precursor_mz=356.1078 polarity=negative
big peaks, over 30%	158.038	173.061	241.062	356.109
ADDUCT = [M-H]-
CANDIDATE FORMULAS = C26H15NO (-0.8 ppm), C18H19N3O3S (+1.0 ppm), C13H26Cl2N3O2P (+3.1 ppm), C15H17F2N3O5 (+4.1 ppm), C13H23ClF2N3O2P (-9.4 ppm); 85 CHNOPSFCl formulas within 10 ppm
FORMULA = C18H19N3O3S
SMILES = CCc1ccc2oc(C(=O)Nc3nnc(CC(C)C)s3)cc(=O)c2c1
NAME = 6-ethyl-N-[5-(2-methylpropyl)-1,3,4-thiadiazol-2-yl]-4-oxo-4H-chromene-2-carboxamide
INSTRUMENT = Bruker timsTOF Pro 2
COLLISION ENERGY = stepped 20/40/60 eV
CCS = 196.3
